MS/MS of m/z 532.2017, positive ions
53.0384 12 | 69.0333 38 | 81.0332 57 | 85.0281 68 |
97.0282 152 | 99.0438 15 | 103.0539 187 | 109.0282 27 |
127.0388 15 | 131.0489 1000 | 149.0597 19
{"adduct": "[M+NH4]+", "neutral_mass": "514.1686", "formula": "C23H30O13", "fragments": "131.0489 C9H7O+; 103.0539 C8H7+; 97.0282 C5H5O2+; 85.0281 C4H5O2+; 81.0332 C5H5O+", "class": "Cinnamic acids and derivatives / Cinnamic acid esters", "smiles": "CC(=O)OC1C(CO)OC(CO)(OC2OC(COC(=O)C=Cc3ccccc3)C(O)C(O)C2O)C1O", "instrument": "Orbitrap ID-X", "collision_energy": "NCE 60%"}
